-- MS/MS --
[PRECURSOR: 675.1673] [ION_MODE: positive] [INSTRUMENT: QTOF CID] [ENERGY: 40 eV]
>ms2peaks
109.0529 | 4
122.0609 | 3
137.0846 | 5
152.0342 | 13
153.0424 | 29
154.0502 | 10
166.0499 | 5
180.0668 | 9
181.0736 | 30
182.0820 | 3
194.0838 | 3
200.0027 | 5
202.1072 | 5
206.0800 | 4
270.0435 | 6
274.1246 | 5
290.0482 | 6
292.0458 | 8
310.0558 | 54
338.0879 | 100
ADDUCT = [2M+H]+
FORMULA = C13H17F2NO5S
FRAGMENTS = 166.0499 C8H8NO3+, 154.0502 C7H8NO3+, 152.0342 C7H6NO3+
SMILES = CCOC(=O)c1ccc(NS(=O)(=O)CCC(C)(F)F)c(O)c1
